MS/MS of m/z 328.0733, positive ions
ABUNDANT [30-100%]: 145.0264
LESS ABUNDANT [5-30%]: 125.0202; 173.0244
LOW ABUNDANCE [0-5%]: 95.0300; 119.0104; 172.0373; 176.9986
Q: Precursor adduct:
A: [M+H]+
Q: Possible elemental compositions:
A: C16H10FN3O4 (+1.5 ppm), C14H12F3N3OS (+2.2 ppm), C13H17ClF3NOS (-3.4 ppm), C11H16F2NO6P (-7.1 ppm), C7H13F4N3O7 (-9.0 ppm); 77 CHNOPSFCl formulas within 10 ppm
Q: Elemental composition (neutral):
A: C14H12F3N3OS
Q: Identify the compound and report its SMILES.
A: CC1(c2nsc(NC(=O)c3ccc(C(F)F)c(F)c3)n2)CC1
Q: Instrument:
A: Bruker timsTOF Pro 2
Q: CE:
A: 60 eV
Q: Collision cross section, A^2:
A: 174.1
